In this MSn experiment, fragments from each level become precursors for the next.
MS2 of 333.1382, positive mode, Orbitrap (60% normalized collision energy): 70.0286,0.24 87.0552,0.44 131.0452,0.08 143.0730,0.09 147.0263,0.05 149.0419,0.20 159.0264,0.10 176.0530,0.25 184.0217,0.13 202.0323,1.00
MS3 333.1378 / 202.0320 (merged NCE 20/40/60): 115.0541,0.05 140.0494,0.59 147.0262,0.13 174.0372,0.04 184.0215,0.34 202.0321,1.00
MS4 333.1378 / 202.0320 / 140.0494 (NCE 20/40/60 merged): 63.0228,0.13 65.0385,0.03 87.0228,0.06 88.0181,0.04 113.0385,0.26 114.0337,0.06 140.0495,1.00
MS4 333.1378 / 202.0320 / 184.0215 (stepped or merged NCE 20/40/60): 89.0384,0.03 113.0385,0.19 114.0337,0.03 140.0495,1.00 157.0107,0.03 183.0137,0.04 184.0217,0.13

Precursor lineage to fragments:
C16H21N4O2S+, minus C5H13N3O gives C11H8NOS+, minus CH2OS gives C10H6N+
C16H21N4O2S+, minus C5H13N3O gives C11H8NOS+, minus H2O gives C11H6NS+
ADDUCT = [M+H]+
FORMULA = C16H20N4O2S
SMILES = CN(C)C(CNC(=O)N1CCNC1=O)c1csc2ccccc12
